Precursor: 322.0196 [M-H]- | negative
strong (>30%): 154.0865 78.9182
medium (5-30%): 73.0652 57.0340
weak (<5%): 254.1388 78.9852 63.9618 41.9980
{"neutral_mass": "323.0269", "formula": "C13H14BrN3O2", "fragments": "78.9182 Br-", "instrument": "Orbitrap ID-X", "collision_energy": "NCE 60%"}
